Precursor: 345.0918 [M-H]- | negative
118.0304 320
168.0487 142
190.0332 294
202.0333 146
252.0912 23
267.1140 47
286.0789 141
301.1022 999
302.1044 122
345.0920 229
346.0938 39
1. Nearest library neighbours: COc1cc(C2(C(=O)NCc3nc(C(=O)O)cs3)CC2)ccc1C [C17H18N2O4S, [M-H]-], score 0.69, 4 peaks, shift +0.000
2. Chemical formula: C17H18N2O4S
3. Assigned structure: COc1ccc(-c2ncc(C(=O)N3CCCCC3C(=O)O)s2)cc1
4. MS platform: Bruker timsTOF Pro 2
5. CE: 20/40/60 eV combined
6. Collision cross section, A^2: 190.4
